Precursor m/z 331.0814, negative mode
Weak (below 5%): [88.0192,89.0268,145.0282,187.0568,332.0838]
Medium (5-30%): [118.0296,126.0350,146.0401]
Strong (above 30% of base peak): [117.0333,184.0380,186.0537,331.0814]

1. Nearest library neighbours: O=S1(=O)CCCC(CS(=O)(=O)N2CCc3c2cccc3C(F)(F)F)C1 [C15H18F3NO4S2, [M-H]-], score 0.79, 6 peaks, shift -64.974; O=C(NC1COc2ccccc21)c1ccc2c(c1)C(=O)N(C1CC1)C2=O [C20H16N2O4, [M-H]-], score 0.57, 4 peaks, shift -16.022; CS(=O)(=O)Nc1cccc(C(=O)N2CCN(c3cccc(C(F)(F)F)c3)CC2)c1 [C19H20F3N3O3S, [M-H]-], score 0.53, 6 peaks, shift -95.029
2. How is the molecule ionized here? [M-H]-
3. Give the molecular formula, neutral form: C16H11F3N4O
4. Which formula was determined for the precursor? C16H10F3N4O-
5. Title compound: 5-[4-(trifluoromethyl)-2,3-dihydro-1H-indole-1-carbonyl]-1H-1,2,3-benzotriazole
6. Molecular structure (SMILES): O=C(c1ccc2[nH]nnc2c1)N1CCc2c1cccc2C(F)(F)F
7. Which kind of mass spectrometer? Bruker timsTOF Pro 2
8. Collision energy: 40 eV
9. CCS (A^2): 174.7
